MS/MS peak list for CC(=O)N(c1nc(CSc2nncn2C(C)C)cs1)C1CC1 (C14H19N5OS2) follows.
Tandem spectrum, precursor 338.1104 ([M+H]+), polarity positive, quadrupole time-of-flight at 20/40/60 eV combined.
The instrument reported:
+++ (above 30% of base peak)	120.0689, 153.0489 [C7H9N2S+], 195.0598 [C9H11N2OS+]
++ (5-30%)	100.0224 [C4H6NS+], 113.0303, 119.0611, 128.0173, 338.1108 [C14H20N5OS2+]
+ (below 5%)	125.0181 [C5H5N2S+], 126.0378, 136.0225 [C7H6NS+], 296.1009 [C12H18N5S2+]
CCS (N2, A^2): 174.5
